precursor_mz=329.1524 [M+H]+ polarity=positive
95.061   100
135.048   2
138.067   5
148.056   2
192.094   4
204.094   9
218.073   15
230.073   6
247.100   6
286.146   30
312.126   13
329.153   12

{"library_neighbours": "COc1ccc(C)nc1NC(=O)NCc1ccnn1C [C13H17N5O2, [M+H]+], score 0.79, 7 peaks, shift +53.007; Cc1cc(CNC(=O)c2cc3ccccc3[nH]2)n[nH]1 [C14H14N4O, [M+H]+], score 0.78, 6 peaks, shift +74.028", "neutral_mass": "328.1448", "formula": "C16H17FN6O", "neutral_losses": "H3N (ammonia) to 312.126", "name": "3-[1-(3-fluorophenyl)-5-methyl-1H-pyrazol-3-yl]-1-[(1-methyl-1H-pyrazol-5-yl)methyl]urea", "smiles": "c1cc(F)cc(-n2nc(NC(=O)NCc3ccnn3C)cc2C)c1", "instrument": "Bruker timsTOF Pro 2", "collision_energy": "stepped 20/40/60 eV", "ccs": "183.3"}
